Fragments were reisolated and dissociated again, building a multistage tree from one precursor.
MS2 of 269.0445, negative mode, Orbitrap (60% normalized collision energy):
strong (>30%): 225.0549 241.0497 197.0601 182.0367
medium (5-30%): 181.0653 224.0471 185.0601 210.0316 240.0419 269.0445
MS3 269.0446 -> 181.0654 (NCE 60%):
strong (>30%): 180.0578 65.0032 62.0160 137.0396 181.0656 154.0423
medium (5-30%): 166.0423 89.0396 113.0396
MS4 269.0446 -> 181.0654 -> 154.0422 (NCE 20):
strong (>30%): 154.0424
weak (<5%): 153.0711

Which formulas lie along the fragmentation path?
C15H9O5- -(C2O4)-> C13H9O- -(C2H3)-> C11H6O-
Precursor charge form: [M-H]-. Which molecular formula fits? C15H10O5. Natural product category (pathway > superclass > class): Polyketides; Polycyclic aromatic polyketides. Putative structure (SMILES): Cc1cc(O)c2c(c1)C(=O)c1cc(O)cc(O)c1C2=O. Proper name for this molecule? emodin. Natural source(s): Senna alata, Cassia javanica and others.
